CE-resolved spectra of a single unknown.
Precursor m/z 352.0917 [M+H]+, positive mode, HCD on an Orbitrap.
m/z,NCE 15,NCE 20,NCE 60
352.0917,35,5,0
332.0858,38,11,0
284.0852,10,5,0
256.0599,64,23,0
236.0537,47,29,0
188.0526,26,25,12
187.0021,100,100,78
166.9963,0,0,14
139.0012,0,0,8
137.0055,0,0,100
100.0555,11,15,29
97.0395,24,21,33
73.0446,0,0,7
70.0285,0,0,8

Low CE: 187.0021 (C8H5F2OS+) most intense. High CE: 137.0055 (C7H5OS+) most intense.
1. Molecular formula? C16H15F2N3O2S
2. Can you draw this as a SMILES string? C(F)(F)Sc1ccccc1C(=O)N1CCC(Oc2ccncn2)C1
